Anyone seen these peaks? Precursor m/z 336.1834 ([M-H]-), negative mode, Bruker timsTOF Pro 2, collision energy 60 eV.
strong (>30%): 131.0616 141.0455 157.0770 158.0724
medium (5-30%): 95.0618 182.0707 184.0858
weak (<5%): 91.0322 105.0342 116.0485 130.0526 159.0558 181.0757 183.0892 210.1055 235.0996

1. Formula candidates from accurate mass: C19H23N5O (+1.2 ppm), C15H28FNO6 (+1.8 ppm), C19H31NS2 (+2.6 ppm), C11H27N7O3S (+3.2 ppm), C16H29F2NO2S (+5.8 ppm); 24 CHNOPSFCl formulas within 10 ppm
2. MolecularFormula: C19H23N5O
3. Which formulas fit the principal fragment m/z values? 184.0858 C11H10N3-; 182.0707 C11H8N3-; 158.0724 C9H8N3-; 157.0770 C10H9N2-; 141.0455 C9H5N2-; 131.0616 C8H7N2-; 95.0618 C5H7N2-
4. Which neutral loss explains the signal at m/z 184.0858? C8H12N2O
5. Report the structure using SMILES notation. CCn1cc(C2OCCCC2Nc2ncnc3c(C)cccc23)cn1
